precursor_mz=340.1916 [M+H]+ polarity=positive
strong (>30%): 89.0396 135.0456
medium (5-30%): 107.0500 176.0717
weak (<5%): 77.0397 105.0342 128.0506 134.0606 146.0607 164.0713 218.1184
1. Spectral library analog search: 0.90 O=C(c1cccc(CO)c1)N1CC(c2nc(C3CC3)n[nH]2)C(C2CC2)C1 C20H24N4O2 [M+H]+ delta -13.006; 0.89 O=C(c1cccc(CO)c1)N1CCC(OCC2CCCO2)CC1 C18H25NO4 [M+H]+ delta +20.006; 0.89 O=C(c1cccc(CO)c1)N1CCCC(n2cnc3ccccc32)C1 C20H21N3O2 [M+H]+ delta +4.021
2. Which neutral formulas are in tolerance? C12H27FN5O3P (+2.3 ppm), C21H25NO3 (+2.6 ppm), C11H26FN7O2S (-2.8 ppm), C16H34ClNS2 (+6.5 ppm), C14H30FN3OS2 (+8.5 ppm); 31 CHNOPSFCl formulas within 10 ppm
3. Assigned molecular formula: C21H25NO3
4. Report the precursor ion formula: C21H26NO3+
5. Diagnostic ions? 105.0342 = benzoyl; 77.0397 = phenyl
6. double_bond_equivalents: 10
7. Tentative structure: c1ccc(C)c(OC2CCN(C(=O)c3cccc(CO)c3)CC2)c1C
8. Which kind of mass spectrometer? Bruker timsTOF Pro 2
9. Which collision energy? 60 eV
10. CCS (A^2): 189.1
